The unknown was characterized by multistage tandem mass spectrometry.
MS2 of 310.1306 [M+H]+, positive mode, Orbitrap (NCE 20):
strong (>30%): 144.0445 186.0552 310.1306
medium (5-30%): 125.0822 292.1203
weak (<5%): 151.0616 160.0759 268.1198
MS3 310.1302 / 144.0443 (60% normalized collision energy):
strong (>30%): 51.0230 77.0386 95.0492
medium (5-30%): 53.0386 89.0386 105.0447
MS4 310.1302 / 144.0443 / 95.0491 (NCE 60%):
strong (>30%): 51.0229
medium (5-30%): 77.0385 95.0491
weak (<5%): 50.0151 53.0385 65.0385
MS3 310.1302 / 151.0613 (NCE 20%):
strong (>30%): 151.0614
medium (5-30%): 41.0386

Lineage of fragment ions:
C16H16N5O2+, minus C7H10N4O gives C9H6NO+
C16H16N5O2+, minus C10H9NO gives C6H7N4O+
Formula: C16H15N5O2
Smiles: Cc1onc(-c2ccccc2)c1C(=O)Nc1nncn1C1CC1
Name: N-(4-cyclopropyl-4H-1,2,4-triazol-3-yl)-5-methyl-3-phenyl-1,2-oxazole-4-carboxamide
